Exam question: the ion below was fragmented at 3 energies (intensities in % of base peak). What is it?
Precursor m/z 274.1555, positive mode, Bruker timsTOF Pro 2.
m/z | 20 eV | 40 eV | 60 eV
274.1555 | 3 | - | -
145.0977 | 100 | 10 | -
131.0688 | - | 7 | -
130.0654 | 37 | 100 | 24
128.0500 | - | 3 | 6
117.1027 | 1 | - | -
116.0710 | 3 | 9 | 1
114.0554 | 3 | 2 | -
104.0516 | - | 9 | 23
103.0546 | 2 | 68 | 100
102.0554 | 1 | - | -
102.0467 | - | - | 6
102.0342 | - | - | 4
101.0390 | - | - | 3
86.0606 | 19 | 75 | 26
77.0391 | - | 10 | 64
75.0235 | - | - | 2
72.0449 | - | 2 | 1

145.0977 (C6H13N2O2+) dominates at low energy and 103.0546 (C8H7+) at high energy.
Note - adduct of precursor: [M+H]+. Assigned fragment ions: 145.0977 C6H13N2O2+, 130.0654 C9H8N+, 104.0516 C7H6N+, 103.0546 C8H7+, 86.0606 C4H8NO+, 77.0391 C6H5+. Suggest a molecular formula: C15H19N3O2. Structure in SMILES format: c1ccc(C(C)N2CCOC(C(=O)NC)C2)cc1C#N.
